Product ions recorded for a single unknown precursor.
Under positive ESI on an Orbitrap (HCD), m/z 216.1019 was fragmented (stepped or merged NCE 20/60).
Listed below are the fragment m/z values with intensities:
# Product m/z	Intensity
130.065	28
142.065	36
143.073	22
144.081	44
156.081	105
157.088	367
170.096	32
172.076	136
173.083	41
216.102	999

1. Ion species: [M+H]+
2. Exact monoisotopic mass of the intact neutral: 215.0946
3. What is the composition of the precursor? C13H14NO2+
4. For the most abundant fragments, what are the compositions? 173.083 C11H11NO+; 172.076 C11H10NO+; 157.088 C11H11N+; 156.081 C11H10N+; 144.081 C10H10N+
5. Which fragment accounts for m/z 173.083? C11H11NO+
6. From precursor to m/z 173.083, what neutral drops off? C2H3O
7. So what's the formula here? C13H13NO2
8. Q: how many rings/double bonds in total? 8
9. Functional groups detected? carboxylic acid; benzene ring; pyridine
10. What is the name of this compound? 3-ethyl-2-methylquinoline-4-carboxylic acid
11. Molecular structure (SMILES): CCc1c(C)nc2ccccc2c1C(=O)O
